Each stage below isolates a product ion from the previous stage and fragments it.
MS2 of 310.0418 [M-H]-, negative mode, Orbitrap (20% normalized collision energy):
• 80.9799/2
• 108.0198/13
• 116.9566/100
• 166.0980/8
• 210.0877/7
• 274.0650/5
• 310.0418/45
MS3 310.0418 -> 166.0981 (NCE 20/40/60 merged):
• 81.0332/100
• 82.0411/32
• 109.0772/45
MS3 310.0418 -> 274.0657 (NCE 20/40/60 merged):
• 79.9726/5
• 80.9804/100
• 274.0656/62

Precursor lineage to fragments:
C13H13ClN3O2S- -(C5HClOS)-> C8H12N3O-
C13H13ClN3O2S- -(ClH)-> C13H12N3O2S-
formula	C13H14ClN3O2S
smiles	O=C(Nc1cnn(CC2CCCO2)c1)c1ccc(Cl)s1
